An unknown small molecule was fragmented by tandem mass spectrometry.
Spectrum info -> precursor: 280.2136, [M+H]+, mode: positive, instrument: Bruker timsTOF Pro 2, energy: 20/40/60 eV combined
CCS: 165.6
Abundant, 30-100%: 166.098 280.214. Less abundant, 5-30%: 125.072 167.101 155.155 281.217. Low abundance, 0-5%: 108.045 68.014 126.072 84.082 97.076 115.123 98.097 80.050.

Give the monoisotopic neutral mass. 279.2059
State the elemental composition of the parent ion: C14H26N5O+
Neutral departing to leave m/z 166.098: C6H14N2
So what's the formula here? C14H25N5O
Deduced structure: CCN1CCN(C(C)CNc2cc(OC)ncn2)CC1
